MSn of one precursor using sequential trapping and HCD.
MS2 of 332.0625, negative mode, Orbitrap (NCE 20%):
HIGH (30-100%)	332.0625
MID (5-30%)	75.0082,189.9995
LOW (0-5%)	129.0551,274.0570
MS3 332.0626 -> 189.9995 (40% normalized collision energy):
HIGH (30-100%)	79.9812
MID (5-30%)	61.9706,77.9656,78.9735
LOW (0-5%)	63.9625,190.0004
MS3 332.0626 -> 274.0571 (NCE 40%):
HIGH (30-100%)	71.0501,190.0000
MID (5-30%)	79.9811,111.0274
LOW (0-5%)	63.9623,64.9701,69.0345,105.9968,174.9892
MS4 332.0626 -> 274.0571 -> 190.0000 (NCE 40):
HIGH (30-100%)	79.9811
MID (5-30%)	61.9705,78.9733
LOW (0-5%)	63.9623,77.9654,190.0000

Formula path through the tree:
C13H18NO5S2- -(C7H10O3)-> C6H8NO2S2-
C13H18NO5S2- -(C2H2O2)-> C11H16NO3S2- -(C5H8O)-> C6H8NO2S2-
Adduct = [M-H]-
Formula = C13H19NO5S2
Smiles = c1(C)sc(C)cc1S(=O)(=O)N1CCC(OCC(=O)O)CC1
